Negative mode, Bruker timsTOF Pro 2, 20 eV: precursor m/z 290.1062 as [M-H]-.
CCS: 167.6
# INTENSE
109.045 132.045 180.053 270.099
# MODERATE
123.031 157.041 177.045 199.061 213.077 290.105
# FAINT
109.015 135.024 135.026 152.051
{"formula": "C13H14FN5O2", "groups": "amide; benzene ring; aryl fluoride", "smiles": "CNC(=O)Cn1cnc(NC(=O)Cc2ccccc2F)n1", "name": "2-{3-[2-(2-fluorophenyl)acetamido]-1H-1,2,4-triazol-1-yl}-N-methylacetamide"}
